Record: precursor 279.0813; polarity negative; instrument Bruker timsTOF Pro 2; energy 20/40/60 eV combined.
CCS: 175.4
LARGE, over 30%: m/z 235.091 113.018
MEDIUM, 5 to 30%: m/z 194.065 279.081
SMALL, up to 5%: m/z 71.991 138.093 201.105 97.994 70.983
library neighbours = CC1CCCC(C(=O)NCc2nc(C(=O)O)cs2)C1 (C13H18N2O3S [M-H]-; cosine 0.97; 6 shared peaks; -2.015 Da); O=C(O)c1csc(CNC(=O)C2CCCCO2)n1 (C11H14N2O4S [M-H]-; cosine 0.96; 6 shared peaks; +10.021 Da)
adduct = [M-H]-
formula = C13H16N2O3S
groups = carboxylic acid, amide, thiazole
smiles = O=C(O)c1csc(CNC(=O)C2CC3CCC2C3)n1
name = 2-[({bicyclo[2.2.1]heptan-2-yl}formamido)methyl]-1,3-thiazole-4-carboxylic acid
